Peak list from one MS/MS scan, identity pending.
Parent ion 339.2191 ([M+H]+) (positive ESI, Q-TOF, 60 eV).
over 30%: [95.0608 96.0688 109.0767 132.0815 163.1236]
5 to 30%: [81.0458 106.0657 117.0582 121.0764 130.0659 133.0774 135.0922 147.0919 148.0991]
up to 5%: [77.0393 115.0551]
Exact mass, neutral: 338.2107. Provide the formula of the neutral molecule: C20H26N4O. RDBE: 10. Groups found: lactam; tertiary amine; benzene ring; piperidine; imidazole. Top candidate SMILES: Cn1ccnc1CC1CCN(C2CCc3ccccc3NC2=O)CC1. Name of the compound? 3-{4-[(1-methyl-1H-imidazol-2-yl)methyl]piperidin-1-yl}-2,3,4,5-tetrahydro-1H-1-benzazepin-2-one.
